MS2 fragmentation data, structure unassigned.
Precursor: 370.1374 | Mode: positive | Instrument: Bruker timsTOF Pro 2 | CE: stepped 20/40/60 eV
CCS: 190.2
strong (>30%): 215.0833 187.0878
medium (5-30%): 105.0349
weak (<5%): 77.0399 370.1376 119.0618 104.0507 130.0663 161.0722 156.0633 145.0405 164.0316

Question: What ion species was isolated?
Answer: [M+H]+
Question: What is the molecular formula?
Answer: C20H17F2N3O2
Question: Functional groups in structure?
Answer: amide; benzene ring; aryl fluoride
Question: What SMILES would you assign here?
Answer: c1ccccc1-c1nnc(CCCC(=O)N2CCc3c(F)cc(F)cc32)o1
Question: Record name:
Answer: 1-(4,6-difluoro-2,3-dihydro-1H-indol-1-yl)-4-(5-phenyl-1,3,4-oxadiazol-2-yl)butan-1-one
